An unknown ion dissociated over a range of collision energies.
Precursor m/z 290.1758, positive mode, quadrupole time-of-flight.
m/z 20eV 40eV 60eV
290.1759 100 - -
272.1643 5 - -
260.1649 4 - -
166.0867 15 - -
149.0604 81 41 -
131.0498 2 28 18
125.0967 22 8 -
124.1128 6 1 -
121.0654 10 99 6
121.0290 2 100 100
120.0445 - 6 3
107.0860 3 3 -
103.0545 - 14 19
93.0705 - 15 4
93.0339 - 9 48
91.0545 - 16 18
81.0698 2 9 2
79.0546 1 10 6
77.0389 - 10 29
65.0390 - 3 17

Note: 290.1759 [C17H24NO3+] is the top peak at low CE, replaced by 121.0290 [C7H5O2+] once the energy is high.
Question: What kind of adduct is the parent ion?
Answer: [M+H]+
Question: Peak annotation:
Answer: 166.0867 C9H12NO2+; 149.0604 C9H9O2+; 131.0498 C9H7O+; 125.0967 C8H13O+; 121.0654 C8H9O+; 121.0290 C7H5O2+; 103.0545 C8H7+; 93.0705 C7H9+
Question: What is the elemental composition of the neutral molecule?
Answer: C17H23NO3
Question: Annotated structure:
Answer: CCOc1ccccc1C(=O)NC1(C)CCOC1C1CC1
